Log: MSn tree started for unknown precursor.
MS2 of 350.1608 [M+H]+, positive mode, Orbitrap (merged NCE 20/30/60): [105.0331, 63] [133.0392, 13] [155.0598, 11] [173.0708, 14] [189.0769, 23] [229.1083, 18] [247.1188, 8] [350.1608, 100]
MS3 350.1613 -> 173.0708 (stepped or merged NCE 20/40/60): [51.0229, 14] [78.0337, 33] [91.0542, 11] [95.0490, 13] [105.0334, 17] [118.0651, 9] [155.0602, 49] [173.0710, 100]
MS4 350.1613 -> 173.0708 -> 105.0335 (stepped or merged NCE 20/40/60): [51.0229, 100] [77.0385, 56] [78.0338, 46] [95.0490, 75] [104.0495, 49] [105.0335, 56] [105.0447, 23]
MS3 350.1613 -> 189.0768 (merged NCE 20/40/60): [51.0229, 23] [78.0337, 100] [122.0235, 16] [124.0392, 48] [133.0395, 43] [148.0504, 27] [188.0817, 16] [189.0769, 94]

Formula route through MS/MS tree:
C19H20N5O2+ -(C9H11N3O)-> C10H9N2O+ -(C3H4N2)-> C7H5O+
C19H20N5O2+ -(C10H11NO)-> C9H9N4O+
1. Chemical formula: C19H19N5O2
2. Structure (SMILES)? Cc1noc(-c2cccnc2N2CCC(NC(=O)c3ccccc3)C2)n1
